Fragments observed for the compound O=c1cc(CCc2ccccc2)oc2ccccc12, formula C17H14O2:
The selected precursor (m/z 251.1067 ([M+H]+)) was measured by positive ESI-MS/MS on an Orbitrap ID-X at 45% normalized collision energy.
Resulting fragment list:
91.054 999
121.028 31
160.052 311
251.107 75
